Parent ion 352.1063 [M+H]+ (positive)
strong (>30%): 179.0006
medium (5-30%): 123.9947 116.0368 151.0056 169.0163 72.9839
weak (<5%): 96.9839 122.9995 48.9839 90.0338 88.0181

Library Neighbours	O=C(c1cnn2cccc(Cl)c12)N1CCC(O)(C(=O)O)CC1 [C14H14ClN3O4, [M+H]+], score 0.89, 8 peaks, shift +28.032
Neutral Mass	351.0986
Candidate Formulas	C9H24Cl2N5O3P (-1.0 ppm), C16H18ClN3O4 (+1.3 ppm), C17H14ClN7 (-2.6 ppm); 46 CHNOPSFCl formulas within 5 ppm
Formula	C16H18ClN3O4
Rdbe	9
Smiles	O=C(O)CCN(CC1CCCO1)C(=O)c1cnn2cccc(Cl)c12
Name	3-(1-{4-chloropyrazolo[1,5-a]pyridin-3-yl}-N-[(oxolan-2-yl)methyl]formamido)propanoic acid
Instrument	Orbitrap ID-X, MSn scans merged into one pseudo-MS2
Collision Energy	stepped or merged NCE 20/30/40/60
